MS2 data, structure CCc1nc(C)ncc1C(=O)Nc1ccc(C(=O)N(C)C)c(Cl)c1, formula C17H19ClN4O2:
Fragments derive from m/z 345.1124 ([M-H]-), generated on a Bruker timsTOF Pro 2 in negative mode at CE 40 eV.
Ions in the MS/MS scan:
No.,Peak m/z,I(rel) (%)
1,93.0461,42
2,119.0615,9
3,121.0771,68
4,151.9912,26
5,159.0566,12
6,161.0717,40
7,172.0290,6
8,187.0513,39
9,197.0485,100
10,209.0600,5
11,221.0130,4
12,223.0283,74
13,251.1078,17
14,279.0887,20
15,345.1132,76
CCS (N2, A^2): 189.3
